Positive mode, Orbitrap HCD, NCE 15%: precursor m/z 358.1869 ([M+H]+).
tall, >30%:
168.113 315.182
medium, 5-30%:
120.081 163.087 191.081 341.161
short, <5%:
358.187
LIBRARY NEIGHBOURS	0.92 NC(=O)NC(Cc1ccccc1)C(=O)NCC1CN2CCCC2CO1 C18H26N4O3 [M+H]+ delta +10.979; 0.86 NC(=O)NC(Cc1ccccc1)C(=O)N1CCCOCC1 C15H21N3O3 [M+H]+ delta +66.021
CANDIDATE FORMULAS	C18H23N5O3 (-1.3 ppm), C10H25ClFN9O2 (-2.1 ppm), C11H28FN7OS2 (+4.3 ppm); 23 CHNOPSFCl formulas within 5 ppm
FORMULA	C18H23N5O3
FRAGMENTS	341.161 C18H21N4O3+; 315.182 C17H23N4O2+; 191.081 C10H11N2O2+; 168.113 C8H14N3O+; 163.087 C9H11N2O+
GROUPS	amide; urea; benzene ring; piperidine
SMILES	Cc1noc(C2CCN(C(=O)C(Cc3ccccc3)NC(N)=O)CC2)n1
